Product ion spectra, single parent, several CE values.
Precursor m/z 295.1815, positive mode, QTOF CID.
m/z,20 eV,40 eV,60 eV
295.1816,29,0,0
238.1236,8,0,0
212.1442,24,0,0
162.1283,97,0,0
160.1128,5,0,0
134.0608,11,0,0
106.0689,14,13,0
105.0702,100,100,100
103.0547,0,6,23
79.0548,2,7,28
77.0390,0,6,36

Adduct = [M+H]+
Fragments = 162.1283 C11H16N+; 134.0608 C8H8NO+; 105.0702 C8H9+; 103.0547 C8H7+; 79.0548 C6H7+; 77.0390 C6H5+
Formula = C19H22N2O
Smiles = Cc1ccccc1CN(C(=O)c1[nH]ccc1C1CC1)C1CC1
